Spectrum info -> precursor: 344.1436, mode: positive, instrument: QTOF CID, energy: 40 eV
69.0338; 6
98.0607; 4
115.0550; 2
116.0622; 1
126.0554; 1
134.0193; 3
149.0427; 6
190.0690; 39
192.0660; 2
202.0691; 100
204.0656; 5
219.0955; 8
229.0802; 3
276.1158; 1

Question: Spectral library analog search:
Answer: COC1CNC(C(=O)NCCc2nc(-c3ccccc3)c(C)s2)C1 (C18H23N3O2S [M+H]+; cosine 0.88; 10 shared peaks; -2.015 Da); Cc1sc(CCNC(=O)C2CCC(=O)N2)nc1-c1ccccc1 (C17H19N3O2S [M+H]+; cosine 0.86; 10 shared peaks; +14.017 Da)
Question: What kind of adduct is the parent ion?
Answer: [M+H]+
Question: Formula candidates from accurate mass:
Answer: C10H23ClFN7OS (+1.7 ppm), C18H21N3O2S (+2.6 ppm), C13H22ClN7S (+5.0 ppm), C20H19F2NO2 (-6.0 ppm); 60 CHNOPSFCl formulas within 10 ppm
Question: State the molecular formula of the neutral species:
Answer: C18H21N3O2S
Question: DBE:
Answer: 10
Question: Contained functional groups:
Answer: amide; benzene ring; thiazole
Question: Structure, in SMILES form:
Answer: Cc1sc(CCNC(=O)CNC(=O)C2CC2)nc1-c1ccccc1
